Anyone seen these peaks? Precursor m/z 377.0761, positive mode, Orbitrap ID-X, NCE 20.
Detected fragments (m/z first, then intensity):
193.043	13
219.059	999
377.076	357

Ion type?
[M+H]+
Give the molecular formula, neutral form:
C18H14F2N2O3S
Elemental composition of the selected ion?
C18H15F2N2O3S+
Putative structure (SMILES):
Fc1cccc(F)c1C(=O)OC1CN(c2nc3c(OC)cccc3s2)C1
